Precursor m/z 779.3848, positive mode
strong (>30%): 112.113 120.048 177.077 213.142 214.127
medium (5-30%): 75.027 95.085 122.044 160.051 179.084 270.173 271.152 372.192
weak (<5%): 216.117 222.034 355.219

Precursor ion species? [2M+H]+
What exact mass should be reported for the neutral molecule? 389.1885
What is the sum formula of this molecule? C19H27N5O2S
Annotate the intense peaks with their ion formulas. 214.127 C11H20NOS+, 177.077 C8H9N4O+, 120.048 C4H10NOS+
Structure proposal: CSC(C)C(=O)NC1(CNC(=O)c2cnc3c(c2)ncn3C)CCCCC1
Which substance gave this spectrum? 3-methyl-N-({1-[2-(methylsulfanyl)propanamido]cyclohexyl}methyl)-3H-imidazo[4,5-b]pyridine-6-carboxamide
Which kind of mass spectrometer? Bruker timsTOF Pro 2
Energy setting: 60 eV
Collision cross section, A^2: 272.5
